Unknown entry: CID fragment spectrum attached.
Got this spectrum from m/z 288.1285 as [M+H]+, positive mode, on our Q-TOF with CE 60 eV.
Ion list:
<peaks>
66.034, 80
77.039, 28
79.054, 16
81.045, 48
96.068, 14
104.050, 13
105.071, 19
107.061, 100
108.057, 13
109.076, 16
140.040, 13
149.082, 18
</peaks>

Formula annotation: C14H17N5S. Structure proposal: Cc1cc(Sc2nnc(C3CC3)n2C2CC2)nc(C)n1. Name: 4-[(4,5-dicyclopropyl-4H-1,2,4-triazol-3-yl)sulfanyl]-2,6-dimethylpyrimidine.
